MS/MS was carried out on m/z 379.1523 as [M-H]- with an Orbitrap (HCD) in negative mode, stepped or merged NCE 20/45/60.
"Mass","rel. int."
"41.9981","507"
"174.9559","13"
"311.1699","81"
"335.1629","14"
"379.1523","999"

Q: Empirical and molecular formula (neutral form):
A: C19H20N6O3
Q: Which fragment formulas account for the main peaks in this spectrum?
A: 41.9981 CNO-
Q: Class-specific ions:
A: 41.9981 = cyanate
Q: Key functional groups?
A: amide; benzene ring; piperidine
Q: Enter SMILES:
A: C1CN(C(=O)c2cccc(-c3noc(=O)[nH]3)c2)CCC1c1nnc2n1CCC2
